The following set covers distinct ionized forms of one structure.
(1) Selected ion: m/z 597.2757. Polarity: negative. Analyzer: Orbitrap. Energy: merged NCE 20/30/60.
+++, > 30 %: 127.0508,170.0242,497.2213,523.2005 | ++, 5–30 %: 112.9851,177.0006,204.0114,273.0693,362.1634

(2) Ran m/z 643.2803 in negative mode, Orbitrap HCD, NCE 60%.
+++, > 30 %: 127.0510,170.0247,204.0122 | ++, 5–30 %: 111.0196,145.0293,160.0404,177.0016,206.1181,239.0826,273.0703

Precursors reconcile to 598.2830 from 597.2757 as [M-H]-; 598.2821 from 643.2803 as [M+HCOO]-.
Formula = C31H42N4O6S
Fragments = from the [M-H]- precursor, 523.2005 C27H31N4O5S-; 497.2213 C26H33N4O4S-; 273.0693 C14H13N2O2S-; 127.0508 C5H7N2O2-
Smiles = CC(C(=O)NC(C(=O)N1CCCC1c1nc(C(=O)c2cccc(O)c2)cs1)C1CCCCC1)N(C)C(=O)OC(C)(C)C
Name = cIAP1 ligand 1
